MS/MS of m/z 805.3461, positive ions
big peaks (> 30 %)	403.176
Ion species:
[2M+H]+
Elemental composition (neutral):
C23H22N4O3
Q: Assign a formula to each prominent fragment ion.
403.176 C23H23N4O3+
Instrument:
Bruker timsTOF Pro 2
CE:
20 eV
Collision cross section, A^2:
288.7
